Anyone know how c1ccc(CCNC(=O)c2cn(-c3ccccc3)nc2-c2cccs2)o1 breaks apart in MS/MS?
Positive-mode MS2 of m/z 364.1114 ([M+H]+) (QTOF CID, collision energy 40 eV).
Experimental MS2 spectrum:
productMz = [255.041, 253.044, 197.043, 150.001, 104.050, 95.050, 67.054];
h = [66, 1000, 56, 48, 55, 206, 48];
CCS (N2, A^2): 187.7
